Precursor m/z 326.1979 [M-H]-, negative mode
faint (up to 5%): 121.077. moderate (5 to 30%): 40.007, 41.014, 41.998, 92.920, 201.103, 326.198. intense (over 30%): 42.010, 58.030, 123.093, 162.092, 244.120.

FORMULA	C18H25N5O
FRAGMENTS	244.120 C12H14N5O-, 162.092 C10H12NO-, 58.030 C2H4NO-, 41.998 CNO-
DIAGNOSTIC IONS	41.998 = cyanate
GROUPS	amide; benzene ring
SMILES	O=C(CCCc1ccccc1)NCc1nnnn1C1CCCCC1
INSTRUMENT	Orbitrap ID-X, MSn scans merged into one pseudo-MS2
COLLISION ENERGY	stepped or merged NCE 20/30/40/60
